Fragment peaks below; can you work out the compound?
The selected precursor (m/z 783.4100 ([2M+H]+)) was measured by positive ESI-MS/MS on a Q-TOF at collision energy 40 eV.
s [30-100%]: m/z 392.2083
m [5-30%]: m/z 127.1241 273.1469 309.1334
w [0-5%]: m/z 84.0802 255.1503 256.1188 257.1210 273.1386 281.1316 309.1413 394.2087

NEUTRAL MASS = 391.2008
PRECURSOR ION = C44H51N10O4+
FRAGMENTS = 392.2083 C22H26N5O2+, 309.1334 C17H17N4O2+, 84.0802 C5H10N+
DIAGNOSTIC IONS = 84.0802 = tetrahydropyridinium (piperidine type)
FORMULA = C22H25N5O2
RDBE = 13
GROUPS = amide; secondary amine; benzene ring; piperidine
SMILES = Cc1c(C(=O)Nc2ccc(OCc3ccccc3)cc2)nnn1C1CCNCC1
